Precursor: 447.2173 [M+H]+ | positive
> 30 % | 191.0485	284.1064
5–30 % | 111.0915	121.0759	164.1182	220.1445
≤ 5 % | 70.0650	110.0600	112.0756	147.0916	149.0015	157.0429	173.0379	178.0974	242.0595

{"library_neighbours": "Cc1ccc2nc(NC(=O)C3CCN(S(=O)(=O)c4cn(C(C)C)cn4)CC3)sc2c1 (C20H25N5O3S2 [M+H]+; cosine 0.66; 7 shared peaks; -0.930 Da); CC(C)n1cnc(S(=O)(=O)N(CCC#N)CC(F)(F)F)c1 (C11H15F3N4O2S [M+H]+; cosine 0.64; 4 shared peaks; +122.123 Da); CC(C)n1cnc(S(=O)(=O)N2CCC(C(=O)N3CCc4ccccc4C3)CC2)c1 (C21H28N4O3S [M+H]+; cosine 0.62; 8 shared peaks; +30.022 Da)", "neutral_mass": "446.2100", "candidate_formulas": "C21H30N6O3S (0.0 ppm), C16H25F3N10O2 (-3.1 ppm), C19H37Cl2FN2O4 (-3.2 ppm); 81 CHNOPSFCl formulas within 5 ppm", "formula": "C21H30N6O3S", "fragments": "284.1064 C12H18N3O3S+; 220.1445 C12H18N3O+; 191.0485 C6H11N2O3S+; 164.1182 C9H14N3+; 157.0429 C6H9N2OS+; 121.0759 C7H9N2+; 111.0915 C6H11N2+; 70.0650 C4H8N+", "name": "1-(1-{[1-(PROPAN-2-YL)-1H-IMIDAZOL-4-YL]SULFONYL}PIPERIDINE-3-CARBONYL)-4-(PYRIDIN-2-YL)PIPERAZINE", "smiles": "S(=O)(=O)(c1cn(C(C)C)cn1)N1CCCC(C(=O)N2CCN(c3ccccn3)CC2)C1", "instrument": "Orbitrap ID-X", "collision_energy": "45% (normalized)"}
